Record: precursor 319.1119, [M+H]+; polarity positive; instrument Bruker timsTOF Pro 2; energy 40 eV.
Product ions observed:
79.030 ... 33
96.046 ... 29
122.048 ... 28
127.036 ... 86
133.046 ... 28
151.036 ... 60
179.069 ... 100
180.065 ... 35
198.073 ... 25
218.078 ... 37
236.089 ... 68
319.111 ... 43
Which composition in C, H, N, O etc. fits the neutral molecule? C14H12F2N6O. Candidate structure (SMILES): OC1CC(c2cc(F)ccc2F)N(c2ccc3nnnn3n2)C1.
